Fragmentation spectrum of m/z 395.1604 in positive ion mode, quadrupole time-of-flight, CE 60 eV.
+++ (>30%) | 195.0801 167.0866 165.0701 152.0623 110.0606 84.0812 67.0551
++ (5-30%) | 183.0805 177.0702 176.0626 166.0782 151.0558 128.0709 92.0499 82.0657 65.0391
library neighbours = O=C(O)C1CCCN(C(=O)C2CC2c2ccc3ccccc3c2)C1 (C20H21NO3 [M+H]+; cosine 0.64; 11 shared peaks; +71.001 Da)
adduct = [M+H]+
neutral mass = 394.1529
formula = C22H22N2O5
fragments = 195.0801 C14H11O+, 152.0623 C12H8+, 110.0606 C6H8NO+, 84.0812 C5H10N+, 67.0551 C5H7+
rdbe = 13
groups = carboxylic acid; amide; benzene ring; piperidine
smiles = O=C(Nc1cccc(-c2ccc3c(c2)CCO3)c1)C(=O)N1CCC(C(=O)O)CC1
